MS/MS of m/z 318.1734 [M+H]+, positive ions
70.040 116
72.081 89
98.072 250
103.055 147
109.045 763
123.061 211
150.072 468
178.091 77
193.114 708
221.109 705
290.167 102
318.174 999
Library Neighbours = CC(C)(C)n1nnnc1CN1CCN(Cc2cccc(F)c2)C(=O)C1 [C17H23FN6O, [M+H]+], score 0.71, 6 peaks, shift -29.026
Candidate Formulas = C16H20FN5O (+2.9 ppm), C15H24FNO5 (+7.2 ppm), C15H28ClN3S (-9.8 ppm), C10H25ClFN5O3 (+9.9 ppm); 23 CHNOPSFCl formulas within 10 ppm
Formula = C16H20FN5O
Fragments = 221.109 C12H14FN2O+, 193.114 C11H14FN2+, 150.072 C9H9FN+, 109.045 C7H6F+, 98.072 C4H8N3+
Diagnostic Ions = 109.045 = fluorobenzyl
Rdbe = 9
Groups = lactam; tertiary amine; benzene ring; piperazine; aryl fluoride
Smiles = C1(=O)CN(Cc2cnnn2CC)CCN1Cc1cccc(F)c1
Instrument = Bruker timsTOF Pro 2
Collision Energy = stepped 20/40/60 eV
Ccs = 172.3
